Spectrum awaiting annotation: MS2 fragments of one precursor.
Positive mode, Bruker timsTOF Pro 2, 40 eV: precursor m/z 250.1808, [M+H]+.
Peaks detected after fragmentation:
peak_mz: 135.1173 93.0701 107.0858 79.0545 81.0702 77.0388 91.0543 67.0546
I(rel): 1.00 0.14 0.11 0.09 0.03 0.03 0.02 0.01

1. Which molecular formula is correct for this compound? C15H23NO2
2. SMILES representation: O1CCCC1C(=O)NC12CC3CC(CC(C3)C1)C2
